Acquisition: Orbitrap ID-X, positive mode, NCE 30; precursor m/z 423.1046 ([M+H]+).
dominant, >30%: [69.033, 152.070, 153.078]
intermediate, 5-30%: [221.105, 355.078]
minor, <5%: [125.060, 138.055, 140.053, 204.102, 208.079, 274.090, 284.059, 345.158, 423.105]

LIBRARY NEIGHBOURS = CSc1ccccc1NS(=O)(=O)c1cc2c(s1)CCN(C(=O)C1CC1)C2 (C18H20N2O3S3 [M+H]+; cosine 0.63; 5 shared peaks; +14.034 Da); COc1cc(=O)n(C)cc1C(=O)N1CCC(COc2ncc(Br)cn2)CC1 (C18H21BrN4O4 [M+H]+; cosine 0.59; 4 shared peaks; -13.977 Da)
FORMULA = C19H22N2O5S2
PRECURSOR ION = C19H23N2O5S2+
RDBE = 10
SMILES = COc1ccc(NS(=O)(=O)c2cc3c(s2)CCN(C(=O)C2CC2)C3)cc1OC
NAME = 5-CYCLOPROPANECARBONYL-N-(3,4-DIMETHOXYPHENYL)-4H,5H,6H,7H-THIENO[3,2-C]PYRIDINE-2-SULFONAMIDE
